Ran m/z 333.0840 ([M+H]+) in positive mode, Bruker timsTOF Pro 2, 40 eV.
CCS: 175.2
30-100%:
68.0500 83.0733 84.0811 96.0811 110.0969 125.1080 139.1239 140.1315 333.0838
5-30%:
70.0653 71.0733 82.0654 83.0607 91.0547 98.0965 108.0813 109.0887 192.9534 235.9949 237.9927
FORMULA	C14H18ClFN2O2S
SMILES	CN(C1CN2CCC1CC2)S(=O)(=O)c1cc(F)cc(Cl)c1
